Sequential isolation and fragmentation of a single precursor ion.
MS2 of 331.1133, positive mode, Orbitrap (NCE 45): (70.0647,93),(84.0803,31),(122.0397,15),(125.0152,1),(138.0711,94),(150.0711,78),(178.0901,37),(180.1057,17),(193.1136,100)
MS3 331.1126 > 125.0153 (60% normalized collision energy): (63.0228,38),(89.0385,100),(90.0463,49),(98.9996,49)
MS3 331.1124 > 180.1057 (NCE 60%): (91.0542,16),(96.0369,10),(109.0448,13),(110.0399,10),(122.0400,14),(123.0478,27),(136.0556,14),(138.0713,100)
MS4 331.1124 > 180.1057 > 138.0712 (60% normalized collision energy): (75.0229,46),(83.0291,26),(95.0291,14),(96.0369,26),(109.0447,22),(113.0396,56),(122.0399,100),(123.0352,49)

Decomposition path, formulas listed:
C14H20FN2O4S+ -(C7H2FNO2)-> C7H18NO2S+ -(C2H4N)-> C5H14O2S+
adduct	[M+H]+
formula	C14H19FN2O4S
smiles	O=C(O)CS(=O)(=O)CCN1CCN(c2ccc(F)cc2)CC1
